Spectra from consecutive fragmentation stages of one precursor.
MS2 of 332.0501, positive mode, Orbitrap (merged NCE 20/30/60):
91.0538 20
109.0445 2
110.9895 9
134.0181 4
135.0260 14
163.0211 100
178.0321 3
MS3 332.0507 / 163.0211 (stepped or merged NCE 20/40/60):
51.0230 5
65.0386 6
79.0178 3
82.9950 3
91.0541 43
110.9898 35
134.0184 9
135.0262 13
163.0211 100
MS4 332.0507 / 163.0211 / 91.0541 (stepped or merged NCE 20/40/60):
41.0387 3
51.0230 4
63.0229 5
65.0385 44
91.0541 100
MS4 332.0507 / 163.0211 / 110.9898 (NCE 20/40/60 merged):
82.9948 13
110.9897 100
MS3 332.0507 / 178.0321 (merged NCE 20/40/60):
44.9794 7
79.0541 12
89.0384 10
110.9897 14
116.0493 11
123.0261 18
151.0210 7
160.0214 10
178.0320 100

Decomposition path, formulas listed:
C17H15ClNO2S+, minus C8H8ClNO gives C9H7OS+, minus C2OS gives C7H7+
C17H15ClNO2S+, minus C8H8ClNO gives C9H7OS+, minus C4H4 gives C5H3OS+
C17H15ClNO2S+, minus C8H7ClO gives C9H8NOS+
{"adduct": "[M+H]+", "formula": "C17H14ClNO2S", "smiles": "c1csc(-c2ccc(CNC(=O)Cc3ccccc3Cl)o2)c1"}
